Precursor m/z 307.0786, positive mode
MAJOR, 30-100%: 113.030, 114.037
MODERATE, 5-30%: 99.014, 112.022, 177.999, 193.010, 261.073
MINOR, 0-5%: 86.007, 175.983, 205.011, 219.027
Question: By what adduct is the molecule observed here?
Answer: [M+H]+
Question: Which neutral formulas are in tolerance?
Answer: C11H18N2O4S2 (+1.7 ppm), C14H14F4OS (+3.8 ppm), C10H14N2O9 (+4.6 ppm); 69 CHNOPSFCl formulas within 10 ppm
Question: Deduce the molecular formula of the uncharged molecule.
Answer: C11H18N2O4S2
Question: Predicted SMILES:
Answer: C(C)c1ncc(S(=O)(=O)NC(CC(C)C)C(=O)O)s1
Question: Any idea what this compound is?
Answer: (2S)-2-(2-ethyl-1,3-thiazole-5-sulfonamido)-4-methylpentanoic acid
Question: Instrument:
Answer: Bruker timsTOF Pro 2
Question: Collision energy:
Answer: 40 eV
Question: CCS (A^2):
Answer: 170.8
